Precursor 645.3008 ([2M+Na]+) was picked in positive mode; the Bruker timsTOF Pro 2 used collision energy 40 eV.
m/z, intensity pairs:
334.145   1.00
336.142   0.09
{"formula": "C16H25NO3S"}
